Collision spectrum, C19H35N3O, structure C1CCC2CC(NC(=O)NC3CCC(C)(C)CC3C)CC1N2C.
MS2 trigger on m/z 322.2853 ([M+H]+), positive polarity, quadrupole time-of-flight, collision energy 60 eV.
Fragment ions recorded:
- 70.066: 26 = C4H8N+
- 77.039: 10 = C6H5+
- 79.055: 50 = C6H7+
- 81.070: 30 = C6H9+
- 82.065: 13 = C5H8N+
- 84.081: 6 = C5H10N+
- 91.055: 11 = C7H7+
- 96.082: 17 = C6H10N+
- 97.089: 15 = C6H11N+
- 105.070: 4 = C8H9+
- 107.087: 7 = C8H11+
- 110.097: 5 = C7H12N+
- 112.113: 7 = C7H14N+
- 124.113: 4 = C8H14N+
- 138.129: 39 = C9H16N+
- 181.135: 100 = C10H17N2O+
CCS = 194.3
